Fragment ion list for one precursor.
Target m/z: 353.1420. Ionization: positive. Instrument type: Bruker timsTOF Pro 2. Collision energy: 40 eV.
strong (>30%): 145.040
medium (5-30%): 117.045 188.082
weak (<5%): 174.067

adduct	[M+H]+
neutral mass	352.1336
formula	C19H17FN4O2
groups	amide; lactam; benzene ring; pyridine; piperazine; imidazole; aryl fluoride
smiles	Cc1cc(F)ccc1C1C(=O)NCCN1C(=O)c1ccn2ccnc2c1
